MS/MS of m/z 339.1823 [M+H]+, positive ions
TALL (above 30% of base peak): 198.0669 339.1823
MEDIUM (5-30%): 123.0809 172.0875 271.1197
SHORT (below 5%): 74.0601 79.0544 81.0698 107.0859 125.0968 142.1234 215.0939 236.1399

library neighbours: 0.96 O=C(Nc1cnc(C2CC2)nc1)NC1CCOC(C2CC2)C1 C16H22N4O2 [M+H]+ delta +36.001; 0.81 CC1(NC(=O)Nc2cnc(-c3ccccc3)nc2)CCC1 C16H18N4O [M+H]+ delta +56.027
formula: C19H22N4O2
fragments: 271.1197 C14H15N4O2+, 198.0669 C11H8N3O+, 172.0875 C10H10N3+, 123.0809 C8H11O+, 107.0859 C8H11+
rdbe: 11
groups: urea; benzene ring; pyrimidine
smiles: O=C(Nc1cnc(-c2ccccc2)nc1)NC1CCOC(C2CC2)C1
instrument: Bruker timsTOF Pro 2
collision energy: 20 eV
ccs: 195.4
